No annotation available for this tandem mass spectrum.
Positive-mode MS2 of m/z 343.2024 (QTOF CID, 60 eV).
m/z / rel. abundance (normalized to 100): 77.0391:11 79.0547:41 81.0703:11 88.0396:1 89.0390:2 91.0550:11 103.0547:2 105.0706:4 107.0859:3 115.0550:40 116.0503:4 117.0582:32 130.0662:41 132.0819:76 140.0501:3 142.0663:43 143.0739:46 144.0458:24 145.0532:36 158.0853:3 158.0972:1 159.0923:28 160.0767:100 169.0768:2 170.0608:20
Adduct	[M+H]+
Formula	C20H26N2O3
Groups	ester; amide; methoxy; benzene ring; indole
Smiles	COC(=O)C(Cc1c[nH]c2ccccc12)NC(=O)CCC1CCCC1
